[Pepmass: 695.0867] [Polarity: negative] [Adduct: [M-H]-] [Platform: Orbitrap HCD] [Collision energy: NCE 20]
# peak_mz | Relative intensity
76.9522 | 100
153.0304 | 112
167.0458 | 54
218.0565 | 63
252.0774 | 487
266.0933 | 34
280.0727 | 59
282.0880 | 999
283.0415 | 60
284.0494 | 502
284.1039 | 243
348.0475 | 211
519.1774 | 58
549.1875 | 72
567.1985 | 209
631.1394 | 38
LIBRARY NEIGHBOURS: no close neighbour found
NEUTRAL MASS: 696.0953
FORMULA: C30H28N6O6S4
FRAGMENTS: 567.1985 C30H27N6O6-, 284.1039 C15H14N3O3-, 153.0304 C6H5N2O3-
SMILES: CN1C(=O)C23CC4(C56CC78SSC(CO)(C(=O)N7C5Nc5ccccc56)N(C)C8=O)c5ccccc5NC4N2C(=O)C1(CO)SS3
NAME: Chaetocin
REPORTED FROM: Chaetomium virescens, Chaetomium minutum
